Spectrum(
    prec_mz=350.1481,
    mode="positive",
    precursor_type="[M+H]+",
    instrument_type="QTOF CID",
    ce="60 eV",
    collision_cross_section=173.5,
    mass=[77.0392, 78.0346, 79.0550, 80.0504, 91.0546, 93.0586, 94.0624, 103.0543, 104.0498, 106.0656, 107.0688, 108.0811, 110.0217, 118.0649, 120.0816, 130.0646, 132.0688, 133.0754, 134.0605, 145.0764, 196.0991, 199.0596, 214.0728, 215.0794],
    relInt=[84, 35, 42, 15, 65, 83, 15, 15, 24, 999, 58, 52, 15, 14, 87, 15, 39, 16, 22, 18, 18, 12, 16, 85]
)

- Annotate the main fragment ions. 215.0794 C10H10F3N2+; 132.0688 C8H8N2+; 108.0811 C7H10N+; 106.0656 C7H8N+; 91.0546 C7H7+
- Propose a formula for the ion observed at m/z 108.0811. C7H10N+
- Give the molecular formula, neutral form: C18H18F3N3O
- Candidate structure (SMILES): O=C(CCc1ccncc1)Nc1cccc2c1CN(CC(F)(F)F)C2
